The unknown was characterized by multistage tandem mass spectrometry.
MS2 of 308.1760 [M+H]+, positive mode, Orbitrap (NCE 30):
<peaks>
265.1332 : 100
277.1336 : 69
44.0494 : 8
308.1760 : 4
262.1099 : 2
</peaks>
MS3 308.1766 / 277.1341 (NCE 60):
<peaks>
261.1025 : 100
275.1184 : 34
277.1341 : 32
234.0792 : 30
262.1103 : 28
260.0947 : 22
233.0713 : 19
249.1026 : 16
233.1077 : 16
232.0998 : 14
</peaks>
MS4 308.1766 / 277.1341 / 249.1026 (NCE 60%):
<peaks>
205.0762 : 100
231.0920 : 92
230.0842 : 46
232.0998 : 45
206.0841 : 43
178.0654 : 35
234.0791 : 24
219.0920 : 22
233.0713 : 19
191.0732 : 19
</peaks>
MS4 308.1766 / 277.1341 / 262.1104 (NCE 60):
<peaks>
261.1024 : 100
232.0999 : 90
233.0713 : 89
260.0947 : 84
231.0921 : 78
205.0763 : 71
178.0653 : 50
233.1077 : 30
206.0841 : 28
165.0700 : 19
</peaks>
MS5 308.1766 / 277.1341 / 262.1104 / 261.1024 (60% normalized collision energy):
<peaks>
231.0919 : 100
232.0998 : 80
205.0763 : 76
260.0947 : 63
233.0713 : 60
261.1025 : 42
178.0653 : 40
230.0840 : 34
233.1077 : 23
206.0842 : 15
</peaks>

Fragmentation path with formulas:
C19H22N3O+, minus CH5N gives C18H17N2O+, minus C2H4 gives C16H13N2O+
C19H22N3O+, minus CH5N gives C18H17N2O+, minus CH3 gives C17H14N2O+, minus H gives C17H13N2O+
- Which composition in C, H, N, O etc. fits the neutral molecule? C19H21N3O
- Into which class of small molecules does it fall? Organoheterocyclic compounds / Benzazepines
- Give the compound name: Alcaftadine
- Give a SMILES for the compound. CN1CCC(=C2c3ccccc3CCn3c(C=O)cnc32)CC1
